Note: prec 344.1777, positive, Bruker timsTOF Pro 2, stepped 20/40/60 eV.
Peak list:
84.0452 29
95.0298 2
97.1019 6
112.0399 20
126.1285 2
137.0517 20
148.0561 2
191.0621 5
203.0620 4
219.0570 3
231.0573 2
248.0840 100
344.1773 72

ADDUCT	[M+H]+
FORMULA	C19H22FN3O2
PRECURSOR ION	C19H23FN3O2+
SMILES	O=C1CC(c2nc(-c3ccc(F)cc3)no2)CN1C1CCCCCC1
